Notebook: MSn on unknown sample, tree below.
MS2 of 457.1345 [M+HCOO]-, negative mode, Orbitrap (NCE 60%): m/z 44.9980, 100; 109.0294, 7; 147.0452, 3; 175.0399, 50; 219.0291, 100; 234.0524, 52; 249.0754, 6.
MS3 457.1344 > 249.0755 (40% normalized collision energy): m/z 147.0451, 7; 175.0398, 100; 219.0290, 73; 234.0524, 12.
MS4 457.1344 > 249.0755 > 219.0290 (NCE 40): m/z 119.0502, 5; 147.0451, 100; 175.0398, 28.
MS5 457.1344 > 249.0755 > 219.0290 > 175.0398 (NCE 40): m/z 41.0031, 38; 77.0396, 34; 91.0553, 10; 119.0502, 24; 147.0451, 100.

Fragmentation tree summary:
C20H25O12- -(C7H12O7)-> C13H13O5- -(C2H6)-> C11H7O5- -(CO2)-> C10H7O3-
- Which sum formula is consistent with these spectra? C19H24O10
- In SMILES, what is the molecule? COc1cc(C)c2c(OC)c(C)c(=O)oc2c1OC1OC(CO)C(O)C(O)C1O
